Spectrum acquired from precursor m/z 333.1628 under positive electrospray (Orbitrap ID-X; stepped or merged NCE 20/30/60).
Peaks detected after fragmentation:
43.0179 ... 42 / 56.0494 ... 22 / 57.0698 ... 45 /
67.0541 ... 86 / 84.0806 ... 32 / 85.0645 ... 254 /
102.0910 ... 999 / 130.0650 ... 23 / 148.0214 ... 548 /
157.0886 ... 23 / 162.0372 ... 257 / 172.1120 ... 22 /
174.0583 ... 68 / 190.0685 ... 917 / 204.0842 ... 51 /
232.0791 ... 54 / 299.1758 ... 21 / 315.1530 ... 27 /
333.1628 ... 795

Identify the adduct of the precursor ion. [M+H]+
Give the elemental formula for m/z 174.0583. C7H12NO2S+
Proposed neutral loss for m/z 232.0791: C5H11NO
Do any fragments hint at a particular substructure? 57.0698 = butyl cation
MolecularFormula: C18H24N2O2S
Annotated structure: CCCn1cc(SCC(=O)NCC2CCCO2)c2ccccc21
